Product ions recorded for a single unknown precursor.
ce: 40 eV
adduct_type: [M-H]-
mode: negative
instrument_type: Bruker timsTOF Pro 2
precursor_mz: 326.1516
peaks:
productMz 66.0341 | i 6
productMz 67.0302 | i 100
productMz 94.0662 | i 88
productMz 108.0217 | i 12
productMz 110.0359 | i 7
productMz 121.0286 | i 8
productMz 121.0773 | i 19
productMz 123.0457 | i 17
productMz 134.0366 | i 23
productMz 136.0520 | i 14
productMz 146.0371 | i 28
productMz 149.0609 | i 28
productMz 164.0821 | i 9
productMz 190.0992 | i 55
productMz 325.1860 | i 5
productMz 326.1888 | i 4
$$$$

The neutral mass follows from [M-H]- as 326.1516 + 1.0073 = 327.1589 Da.
formula_candidates=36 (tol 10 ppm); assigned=C18H21N3O3; error=+1.8 ppm; rdbe=10
Fragment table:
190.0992 C10H12N3O-, loss of C8H8O2
149.0609 C9H9O2-, loss of C9H11N3O
146.0371 C7H4N3O-, loss of C11H16O2
136.0520 C6H6N3O-, loss of C12H14O2
134.0366 C6H4N3O-, loss of C12H16O2
123.0457 C7H7O2-, loss of C11H13N3O
121.0773 C7H9N2-, loss of C11H11NO3
108.0217 C4H2N3O-, loss of C14H18O2
67.0302 C3H3N2-, loss of C15H17NO3
Candidate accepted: COc1ccc2c(c1)OCC(NC(=O)c1ccnn1C1CCC1)C2, C18H21N3O3.
